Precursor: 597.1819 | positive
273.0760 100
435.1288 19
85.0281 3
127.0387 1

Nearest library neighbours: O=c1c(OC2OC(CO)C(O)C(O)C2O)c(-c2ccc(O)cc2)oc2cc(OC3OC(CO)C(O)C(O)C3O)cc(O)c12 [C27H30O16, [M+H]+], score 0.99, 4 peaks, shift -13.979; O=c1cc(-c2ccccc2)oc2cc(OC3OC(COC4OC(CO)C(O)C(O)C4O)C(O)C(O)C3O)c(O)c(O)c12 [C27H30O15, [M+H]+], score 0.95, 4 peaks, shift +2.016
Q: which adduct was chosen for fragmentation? [M+H]+
Possible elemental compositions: C27H32O15 (+0.8 ppm), C40H30ClFS (+0.9 ppm), C28H28N4O11 (-1.4 ppm), C35H25ClN6O2 (+3.1 ppm), C19H35Cl2FN6O10 (-5.0 ppm); 436 CHNOPSFCl formulas within 5 ppm
Formula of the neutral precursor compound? C27H32O15
Rings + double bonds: 12
Chemical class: Naphthopyrans
Which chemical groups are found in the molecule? phenol; alcohol; methoxy; glycoside; benzene ring
Molecule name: Isorubrofusarin-6-O-|A-gentiobioside
Molecular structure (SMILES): COc1cc(OC2OC(COC3OC(CO)C(O)C(O)C3O)C(O)C(O)C2O)c2c(c1)cc(O)c1c(=O)cc(C)oc12
Most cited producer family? Fabaceae
Which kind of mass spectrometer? Orbitrap ID-X
Energy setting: NCE 30%
